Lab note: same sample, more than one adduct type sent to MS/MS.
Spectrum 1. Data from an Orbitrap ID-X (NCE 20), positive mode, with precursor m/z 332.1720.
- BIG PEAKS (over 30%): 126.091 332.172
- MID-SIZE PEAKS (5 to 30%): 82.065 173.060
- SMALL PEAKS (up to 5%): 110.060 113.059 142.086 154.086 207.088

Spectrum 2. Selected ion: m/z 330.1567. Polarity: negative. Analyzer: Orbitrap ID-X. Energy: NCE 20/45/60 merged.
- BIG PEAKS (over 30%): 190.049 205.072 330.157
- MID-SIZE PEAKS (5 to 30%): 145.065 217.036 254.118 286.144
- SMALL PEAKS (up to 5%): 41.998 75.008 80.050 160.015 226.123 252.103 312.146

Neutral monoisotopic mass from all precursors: 331.1647 from 332.1720 as [M+H]+, 331.1640 from 330.1567 as [M-H]-.
Question: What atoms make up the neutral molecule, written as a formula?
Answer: C16H21N5O3
Question: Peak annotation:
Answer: from the [M+H]+ precursor, 126.091 C7H12NO+, 110.060 C6H8NO+, 82.065 C5H8N+
Question: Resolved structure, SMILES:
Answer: Cn1c(=O)c2cc(NC(=O)CCC3CCNC3)cnc2n(C)c1=O
